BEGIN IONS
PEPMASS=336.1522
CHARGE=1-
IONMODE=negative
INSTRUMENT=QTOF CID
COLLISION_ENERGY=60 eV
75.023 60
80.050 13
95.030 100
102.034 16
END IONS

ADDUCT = [M-H]-
NEUTRAL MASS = 337.1590
PRECURSOR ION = C20H19FN3O-
FRAGMENTS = 102.034 C7H4N-, 95.030 C6H4F-, 75.023 C6H3-
FORMULA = C20H20FN3O
GROUPS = amide, benzene ring, pyrazole, aryl fluoride
SMILES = Cn1cc(CCC(=O)NC(c2ccccc2)c2cccc(F)c2)cn1
